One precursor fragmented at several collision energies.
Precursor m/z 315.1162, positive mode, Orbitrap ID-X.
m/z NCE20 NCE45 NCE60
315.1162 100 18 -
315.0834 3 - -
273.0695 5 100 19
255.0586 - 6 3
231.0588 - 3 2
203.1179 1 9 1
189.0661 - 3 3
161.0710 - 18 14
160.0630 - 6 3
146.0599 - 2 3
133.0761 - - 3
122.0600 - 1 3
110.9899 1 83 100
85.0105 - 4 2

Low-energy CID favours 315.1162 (C17H19N2O2S+), whereas high-energy CID favours 110.9899 (C5H3OS+).
Adduct: [M+H]+
Which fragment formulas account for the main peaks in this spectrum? 273.0695 C14H13N2O2S+, 161.0710 C9H9N2O+, 110.9899 C5H3OS+
Provide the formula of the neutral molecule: C17H18N2O2S
Structure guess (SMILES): CCCN1C(=O)CCc2cc(NC(=O)c3cccs3)ccc21
